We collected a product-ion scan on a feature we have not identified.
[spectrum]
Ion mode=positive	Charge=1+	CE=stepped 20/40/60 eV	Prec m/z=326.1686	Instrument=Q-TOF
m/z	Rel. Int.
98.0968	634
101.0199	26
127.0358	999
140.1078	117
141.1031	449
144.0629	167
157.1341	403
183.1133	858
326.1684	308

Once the [M+H]+ adduct is accounted for, M = 326.1686 - 1.0073 = 325.1613 Da.
Elemental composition C16H21F2N3O2 (+3.5 ppm, RDBE 7), picked from 29 formulas within 10 ppm.
Peak-by-peak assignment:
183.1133 C9H15N2O2+, loss of C7H7F2N
157.1341 C8H17N2O+, loss of C8H5F2NO
144.0629 C7H8F2N+, loss of C9H14N2O2
141.1031 C7H13N2O+, loss of C9H9F2NO
140.1078 C8H14NO+, loss of C8H8F2N2O
127.0358 C7H5F2+, loss of C9H17N3O2
98.0968 C6H12N+, loss of C10H10F2N2O2
Structural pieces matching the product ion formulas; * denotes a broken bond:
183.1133 *C(=O)NCC1CCN(C(C)=O)CC1
157.1341 *NCC1CCN(C(C)=O)CC1
144.0629 *NCc1cc(F)ccc1F
140.1078 *CC1CCN(C(C)=O)CC1
Compound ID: 3-[(1-acetylpiperidin-4-yl)methyl]-1-[(2,5-difluorophenyl)methyl]urea; molecular formula C16H21F2N3O2; SMILES CC(=O)N1CCC(CNC(=O)NCc2cc(F)ccc2F)CC1
